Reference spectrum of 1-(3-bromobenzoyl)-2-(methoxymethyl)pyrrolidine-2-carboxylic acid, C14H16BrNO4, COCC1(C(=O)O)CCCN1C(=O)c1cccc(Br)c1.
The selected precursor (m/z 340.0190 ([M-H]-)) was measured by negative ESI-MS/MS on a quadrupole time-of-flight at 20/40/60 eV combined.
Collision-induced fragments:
strong (above 30% of base peak) at m/z 78.919 264.003.
medium (5-30%) at m/z 82.066 184.077 340.019.
weak (below 5%) at m/z 75.009.
CCS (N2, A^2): 167.2
